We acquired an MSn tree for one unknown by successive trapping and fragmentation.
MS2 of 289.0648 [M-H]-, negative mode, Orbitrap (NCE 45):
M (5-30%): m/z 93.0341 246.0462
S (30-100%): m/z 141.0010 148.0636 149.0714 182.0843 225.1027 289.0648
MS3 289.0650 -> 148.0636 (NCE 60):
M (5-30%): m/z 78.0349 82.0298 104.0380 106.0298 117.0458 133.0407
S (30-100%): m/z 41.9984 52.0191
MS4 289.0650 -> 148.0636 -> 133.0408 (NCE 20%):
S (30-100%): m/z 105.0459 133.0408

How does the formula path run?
C14H13N2O3S- -(C6H5O2S)-> C8H8N2O- -(CH3)-> C7H5N2O-
Question: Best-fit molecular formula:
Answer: C14H14N2O3S
Question: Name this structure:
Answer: N-{4-[(phenylsulfonyl)amino]phenyl}acetamide
Question: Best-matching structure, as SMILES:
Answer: CC(=O)Nc1ccc(NS(=O)(=O)c2ccccc2)cc1
